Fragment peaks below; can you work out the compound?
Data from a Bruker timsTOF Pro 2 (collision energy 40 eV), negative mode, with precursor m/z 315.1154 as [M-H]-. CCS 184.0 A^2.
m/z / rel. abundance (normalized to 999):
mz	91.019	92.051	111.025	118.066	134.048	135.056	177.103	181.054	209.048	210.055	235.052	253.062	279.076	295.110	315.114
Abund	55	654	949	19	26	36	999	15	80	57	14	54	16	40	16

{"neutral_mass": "316.1223", "precursor_ion": "C17H16FN2O3-", "fragments": "210.055 C13H8NO2-; 209.048 C13H7NO2-; 177.103 C10H13N2O-; 111.025 C6H4FO-; 92.051 C6H6N-", "formula": "C17H17FN2O3", "rdbe": "10", "groups": "amide; phenol; benzene ring; aryl fluoride", "smiles": "CC(C)NC(=O)c1ccc(NC(=O)c2ccc(O)cc2F)cc1"}
